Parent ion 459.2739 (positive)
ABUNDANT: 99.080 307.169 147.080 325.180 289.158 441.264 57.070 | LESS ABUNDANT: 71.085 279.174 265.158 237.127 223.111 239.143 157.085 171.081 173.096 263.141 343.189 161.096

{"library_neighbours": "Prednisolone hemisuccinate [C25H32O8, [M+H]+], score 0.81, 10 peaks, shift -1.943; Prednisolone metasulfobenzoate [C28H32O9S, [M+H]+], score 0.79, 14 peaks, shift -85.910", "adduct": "[M+H]+", "candidate_formulas": "C27H38O6 (-0.5 ppm), C24H39FO7 (-3.0 ppm), C17H40Cl2N8O2 (+3.3 ppm), C19H36FN8O2P (-3.6 ppm); 54 CHNOPSFCl formulas within 5 ppm", "formula": "C27H38O6", "precursor_ion": "C27H39O6+", "groups": "ester; ketone; alcohol; steroid-type tetracycle", "smiles": "C1CC2=CC(=O)C=CC2(C)C2C(O)CC3(C)C(CCC3(O)C(=O)COC(=O)CC(C)(C)C)C12", "name": "prednisolone tebutate", "instrument": "Orbitrap ID-X", "collision_energy": "20% (normalized)"}
